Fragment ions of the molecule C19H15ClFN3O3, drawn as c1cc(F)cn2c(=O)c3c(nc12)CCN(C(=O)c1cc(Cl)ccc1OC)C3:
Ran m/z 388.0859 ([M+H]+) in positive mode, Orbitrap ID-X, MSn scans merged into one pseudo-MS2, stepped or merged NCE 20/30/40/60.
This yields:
strong (>30%): 114.0348 125.9866 169.0049 [C8H6ClO2+] 175.0666 [C10H8FN2+] 203.0614 [C11H8FN2O+] 388.0855 [C19H16ClFN3O3+]
medium (5-30%): 63.0228 75.0228 [C6H3+] 96.0243 139.0056 149.0508 [C8H6FN2+] 191.0613 [C10H8FN2O+]
